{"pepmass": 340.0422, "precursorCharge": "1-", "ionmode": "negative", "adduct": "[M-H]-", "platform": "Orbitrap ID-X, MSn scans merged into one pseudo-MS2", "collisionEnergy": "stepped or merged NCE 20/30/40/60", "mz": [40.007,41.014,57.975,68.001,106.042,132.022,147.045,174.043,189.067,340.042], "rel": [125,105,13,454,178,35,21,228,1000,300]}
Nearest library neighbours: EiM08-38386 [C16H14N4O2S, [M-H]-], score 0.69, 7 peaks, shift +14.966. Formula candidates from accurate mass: C15H14Cl2FN3O (-0.9 ppm), C13H15N3O4S2 (-2.7 ppm), C12H18F2NO2PS2 (+3.0 ppm), C13H12F5NO2S (-4.1 ppm); 53 CHNOPSFCl formulas within 5 ppm. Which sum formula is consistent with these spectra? C13H15N3O4S2. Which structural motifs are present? amide; sulfone; methoxy; benzene ring. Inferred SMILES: CCS(=O)(=O)c1nnc(NC(=O)Cc2ccc(OC)cc2)s1.
